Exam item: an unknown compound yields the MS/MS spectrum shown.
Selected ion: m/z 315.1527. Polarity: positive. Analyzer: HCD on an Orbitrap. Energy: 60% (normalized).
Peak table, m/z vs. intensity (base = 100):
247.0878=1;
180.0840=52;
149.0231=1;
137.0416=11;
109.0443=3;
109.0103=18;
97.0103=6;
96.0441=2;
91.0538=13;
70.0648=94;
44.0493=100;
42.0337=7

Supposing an [M+H]+ ion, M works out to 315.1527 - 1.0073 = 314.1454 Da.
Mass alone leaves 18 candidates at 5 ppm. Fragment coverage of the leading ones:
C18H22N2OS +0.4 ppm, 98%
C10H18N8O4 +1.0 ppm, 91%
C15H23FN2O2S -3.2 ppm, 99%
Tie-break: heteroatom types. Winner C18H22N2OS (+0.4 ppm, RDBE 9); runner-up C15H23FN2O2S needs more element kinds.
Candidate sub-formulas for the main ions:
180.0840 C10H14NS+, loss of C8H9NO
137.0416 C8H9S+, loss of C10H14N2O
109.0103 C6H5S+, loss of C12H18N2O
97.0103 C5H5S+, loss of C13H18N2O
91.0538 C7H7+, loss of C11H16N2OS; benzyl/tropylium
70.0648 C4H8N+, loss of C14H15NOS
44.0493 C2H6N+, loss of C16H17NOS
42.0337 C2H4N+, loss of C16H19NOS
In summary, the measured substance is O=C(CN1CCC(c2cccs2)CC1)NCc1ccccc1, of composition C18H22N2OS.
